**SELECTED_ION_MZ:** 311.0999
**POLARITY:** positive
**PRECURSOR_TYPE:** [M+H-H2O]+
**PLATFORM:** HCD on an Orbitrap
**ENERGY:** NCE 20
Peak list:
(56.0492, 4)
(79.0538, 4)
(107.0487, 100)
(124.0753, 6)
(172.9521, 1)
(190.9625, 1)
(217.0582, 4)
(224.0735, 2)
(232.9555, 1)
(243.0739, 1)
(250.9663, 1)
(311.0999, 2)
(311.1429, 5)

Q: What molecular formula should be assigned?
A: C15H15F3N2O3
Q: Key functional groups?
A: alcohol; urea; benzene ring; furan; trifluoromethyl
Q: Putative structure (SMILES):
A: O=C(NCCC(O)c1ccco1)Nc1ccc(C(F)(F)F)cc1
